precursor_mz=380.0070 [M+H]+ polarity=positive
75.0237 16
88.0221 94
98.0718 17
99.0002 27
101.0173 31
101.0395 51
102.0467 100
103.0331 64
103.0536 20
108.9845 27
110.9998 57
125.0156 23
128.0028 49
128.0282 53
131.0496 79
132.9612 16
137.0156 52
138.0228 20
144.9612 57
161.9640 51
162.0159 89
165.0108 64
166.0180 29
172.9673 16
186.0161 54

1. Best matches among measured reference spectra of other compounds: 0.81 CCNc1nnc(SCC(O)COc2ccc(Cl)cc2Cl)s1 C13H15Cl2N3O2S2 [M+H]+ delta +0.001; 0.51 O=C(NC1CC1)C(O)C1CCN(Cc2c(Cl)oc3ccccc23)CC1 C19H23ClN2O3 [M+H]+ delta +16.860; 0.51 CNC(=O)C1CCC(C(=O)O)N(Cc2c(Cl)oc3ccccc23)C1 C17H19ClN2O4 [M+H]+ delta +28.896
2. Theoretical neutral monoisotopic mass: 378.9983
3. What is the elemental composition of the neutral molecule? C13H15Cl2N3O2S2
4. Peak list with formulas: 186.0161 C6H8N3S2+; 165.0108 C9H6ClO+; 162.0159 C4H8N3S2+; 144.9612 C6H3Cl2+; 110.9998 C6H4Cl+
5. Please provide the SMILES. CCNc1nnc(SCC(O)COc2cc(Cl)ccc2Cl)s1
6. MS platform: Bruker timsTOF Pro 2
7. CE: 60 eV
8. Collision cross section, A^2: 188.6
